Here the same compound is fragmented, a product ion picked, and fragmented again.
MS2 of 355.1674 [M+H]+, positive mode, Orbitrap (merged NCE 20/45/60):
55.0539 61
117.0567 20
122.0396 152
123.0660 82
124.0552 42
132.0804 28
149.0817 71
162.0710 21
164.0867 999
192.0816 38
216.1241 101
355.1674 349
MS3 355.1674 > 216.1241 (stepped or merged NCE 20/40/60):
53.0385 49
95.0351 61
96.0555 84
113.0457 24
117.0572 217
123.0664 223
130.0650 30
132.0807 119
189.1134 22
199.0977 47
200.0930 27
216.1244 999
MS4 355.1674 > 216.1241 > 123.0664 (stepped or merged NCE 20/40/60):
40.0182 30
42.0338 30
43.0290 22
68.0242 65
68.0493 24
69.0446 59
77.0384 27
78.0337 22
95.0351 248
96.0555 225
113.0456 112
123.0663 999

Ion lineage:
C18H20FN6O+ -(C7H6FNO)-> C11H14N5+
Formula: C18H19FN6O. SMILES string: CCc1cc(NC2CCCN(c3ccccc3F)C2=O)n2ncnc2n1. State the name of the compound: 3-({5-ethyl-[1,2,4]triazolo[1,5-a]pyrimidin-7-yl}amino)-1-(2-fluorophenyl)piperidin-2-one.
